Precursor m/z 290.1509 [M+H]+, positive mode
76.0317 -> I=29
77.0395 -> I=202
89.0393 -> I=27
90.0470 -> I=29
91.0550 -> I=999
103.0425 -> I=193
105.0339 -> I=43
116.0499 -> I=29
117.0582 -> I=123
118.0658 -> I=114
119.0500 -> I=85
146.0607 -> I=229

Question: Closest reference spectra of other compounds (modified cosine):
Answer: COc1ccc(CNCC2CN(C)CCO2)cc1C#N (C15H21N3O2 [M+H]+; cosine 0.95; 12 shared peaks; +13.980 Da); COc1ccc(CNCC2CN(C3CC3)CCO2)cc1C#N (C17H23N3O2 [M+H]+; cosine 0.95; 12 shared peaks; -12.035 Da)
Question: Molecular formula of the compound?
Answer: C15H19N3O3
Question: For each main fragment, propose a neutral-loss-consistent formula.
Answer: 146.0607 C9H8NO+, 117.0582 C8H7N+, 103.0425 C7H5N+, 91.0550 C7H7+, 77.0395 C6H5+
Question: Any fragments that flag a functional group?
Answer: 91.0550 = benzyl/tropylium, 77.0395 = phenyl
Question: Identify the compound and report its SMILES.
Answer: COc1ccc(CN2CCOC(C)C2C(N)=O)cc1C#N
Question: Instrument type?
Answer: Bruker timsTOF Pro 2
Question: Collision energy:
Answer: 60 eV
Question: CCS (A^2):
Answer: 172.3
